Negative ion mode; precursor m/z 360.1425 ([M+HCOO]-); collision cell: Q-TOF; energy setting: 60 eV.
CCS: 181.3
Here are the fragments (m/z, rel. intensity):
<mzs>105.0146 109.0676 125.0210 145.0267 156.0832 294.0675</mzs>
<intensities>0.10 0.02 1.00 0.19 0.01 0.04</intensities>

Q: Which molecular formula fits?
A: C16H20F3NO2
Q: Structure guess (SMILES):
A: FC(F)c1cccc(C(=O)NCC2CCCC(CO)C2)c1F
